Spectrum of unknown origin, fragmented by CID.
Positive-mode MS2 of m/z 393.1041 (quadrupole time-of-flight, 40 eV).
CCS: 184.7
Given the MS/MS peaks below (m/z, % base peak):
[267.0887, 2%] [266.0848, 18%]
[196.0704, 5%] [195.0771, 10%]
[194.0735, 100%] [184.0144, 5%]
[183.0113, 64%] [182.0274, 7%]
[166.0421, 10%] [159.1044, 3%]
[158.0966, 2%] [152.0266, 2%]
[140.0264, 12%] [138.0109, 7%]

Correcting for [M+H]+, the parent compound comes out at 393.1041 - 1.0073 = 392.0968 Da.
188 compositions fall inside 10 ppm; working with C19H21ClN2O3S (+1.7 ppm; RDBE 10).
Given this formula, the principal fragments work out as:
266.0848 C13H16NO3S+, loss of C6H6ClN
194.0735 C11H13ClN+, loss of C8H9NO3S
183.0113 C8H7O3S+, loss of C11H15ClN2
182.0274 C8H8NO2S+, loss of C11H14ClNO
166.0421 C9H9ClN+, loss of C10H13NO3S
140.0264 C7H7ClN+, loss of C12H15NO3S
138.0109 C7H5ClN+, loss of C12H17NO3S
Here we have N-[1-(2-chlorophenyl)piperidin-3-yl]-2-methanesulfonylbenzamide, C19H21ClN2O3S, whose SMILES is CS(=O)(=O)c1ccccc1C(=O)NC1CCCN(c2ccccc2Cl)C1.
